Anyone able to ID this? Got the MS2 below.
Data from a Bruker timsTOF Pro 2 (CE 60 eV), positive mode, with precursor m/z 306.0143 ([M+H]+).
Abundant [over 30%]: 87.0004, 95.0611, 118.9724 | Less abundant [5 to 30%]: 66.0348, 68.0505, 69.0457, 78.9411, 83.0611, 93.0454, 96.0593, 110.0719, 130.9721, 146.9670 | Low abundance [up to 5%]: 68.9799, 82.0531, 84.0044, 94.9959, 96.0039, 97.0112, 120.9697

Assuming [M+H]+, subtracting the adduct gives 306.0143 - 1.0073 = 305.0070 Da for the neutral.
Against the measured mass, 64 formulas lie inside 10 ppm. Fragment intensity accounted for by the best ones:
C7H13ClFN3O3S2 -0.2 ppm, 100%
C8H6ClF2N7S +2.7 ppm, 96%
C7H11Cl2F2N5S -3.3 ppm, 100%
C10H12ClN3O2S2 +3.5 ppm, 100%
C9H12N3O3PS2 +4.1 ppm, 100%
No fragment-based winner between C10H12ClN3O2S2 and C7H11Cl2F2N5S; C10H12ClN3O2S2 is assigned (+3.5 ppm, RDBE 6).
Key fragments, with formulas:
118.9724 C4H4ClS+, loss of C6H9N3O2S
95.0611 C5H7N2+, loss of C5H6ClNO2S2
93.0454 C5H5N2+, loss of C5H8ClNO2S2
83.0611 C4H7N2+, loss of C6H6ClNO2S2
69.0457 C3H5N2+, loss of C7H8ClNO2S2
Cleaved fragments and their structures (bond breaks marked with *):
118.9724 *c1cc(*)c(Cl)s1
95.0611 *Cc1c[nH]nc1C
93.0454 *Cc1c[nH]nc1C
83.0611 *c1c[nH]nc1C
Final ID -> N(Cc1c[nH]nc1C)S(=O)(=O)c1cc(C)c(Cl)s1 | C10H12ClN3O2S2
